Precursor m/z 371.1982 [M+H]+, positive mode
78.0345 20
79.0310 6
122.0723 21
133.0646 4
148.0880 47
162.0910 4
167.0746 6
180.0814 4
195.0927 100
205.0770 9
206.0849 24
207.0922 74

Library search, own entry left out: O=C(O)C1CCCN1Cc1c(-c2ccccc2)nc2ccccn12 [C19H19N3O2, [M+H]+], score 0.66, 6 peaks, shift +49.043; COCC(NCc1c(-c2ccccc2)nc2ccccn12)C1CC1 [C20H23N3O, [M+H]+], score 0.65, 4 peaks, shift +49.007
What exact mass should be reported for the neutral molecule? 370.1906
Molecular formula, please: C22H22N6
Determine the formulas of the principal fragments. 207.0922 C14H11N2+, 206.0849 C14H10N2+, 195.0927 C13H11N2+, 148.0880 C8H10N3+, 122.0723 C6H8N3+
Unsaturation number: 15
Predicted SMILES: c1ccc(-c2nc3ccccn3c2CN2CCN(c3ncccn3)CC2)cc1
Instrument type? Bruker timsTOF Pro 2
Collision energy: 60 eV
Collision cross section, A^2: 195.7
